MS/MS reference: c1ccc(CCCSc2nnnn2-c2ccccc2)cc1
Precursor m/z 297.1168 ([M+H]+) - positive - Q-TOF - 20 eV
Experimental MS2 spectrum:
91.054(72%), 92.053(13%), 119.061(8%), 119.086(35%), 123.027(100%), 149.042(17%), 151.033(47%), 151.058(92%), 254.101(15%), 297.118(29%)
